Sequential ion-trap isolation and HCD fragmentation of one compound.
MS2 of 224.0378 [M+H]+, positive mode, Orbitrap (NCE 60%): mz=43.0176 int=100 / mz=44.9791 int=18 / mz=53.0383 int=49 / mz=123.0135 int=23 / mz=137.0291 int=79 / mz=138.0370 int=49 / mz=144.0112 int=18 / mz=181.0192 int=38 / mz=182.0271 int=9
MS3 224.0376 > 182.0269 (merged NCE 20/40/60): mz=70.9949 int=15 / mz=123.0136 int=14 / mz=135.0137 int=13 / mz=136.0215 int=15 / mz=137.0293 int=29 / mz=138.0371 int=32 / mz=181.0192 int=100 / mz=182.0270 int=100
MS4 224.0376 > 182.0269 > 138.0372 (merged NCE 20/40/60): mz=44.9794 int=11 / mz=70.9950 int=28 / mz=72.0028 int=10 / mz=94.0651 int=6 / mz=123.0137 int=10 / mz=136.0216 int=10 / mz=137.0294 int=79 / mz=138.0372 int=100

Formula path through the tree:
C10H10NO3S+ -(C2H2O)-> C8H8NO2S+ -(CO2)-> C7H8NS+
Candidate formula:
C10H9NO3S
Compound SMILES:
Cc1ccc(-c2nc(C)c(C(=O)O)s2)o1
